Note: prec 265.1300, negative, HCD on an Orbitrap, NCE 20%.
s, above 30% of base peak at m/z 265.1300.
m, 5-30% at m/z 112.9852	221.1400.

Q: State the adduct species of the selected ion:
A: [M-H]-
Q: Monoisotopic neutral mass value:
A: 266.1379
Q: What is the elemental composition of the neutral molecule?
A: C12H18N4O3
Q: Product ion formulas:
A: 221.1400 C11H17N4O-
Q: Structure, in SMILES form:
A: COc1ccnc(N2CCN(C(C)C(=O)O)CC2)n1
